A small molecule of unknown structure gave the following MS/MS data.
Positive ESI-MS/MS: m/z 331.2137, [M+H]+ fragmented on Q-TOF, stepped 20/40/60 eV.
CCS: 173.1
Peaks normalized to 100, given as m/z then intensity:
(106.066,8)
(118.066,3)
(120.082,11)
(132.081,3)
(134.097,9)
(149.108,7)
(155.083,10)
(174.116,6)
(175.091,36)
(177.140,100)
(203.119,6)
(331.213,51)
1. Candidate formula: C18H26N4O2
2. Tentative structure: CC1(CNC(=O)N2CCCN(c3ccccc3)CC2)CCC(=O)N1
3. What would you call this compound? N-[(2-methyl-5-oxopyrrolidin-2-yl)methyl]-4-phenyl-1,4-diazepane-1-carboxamide
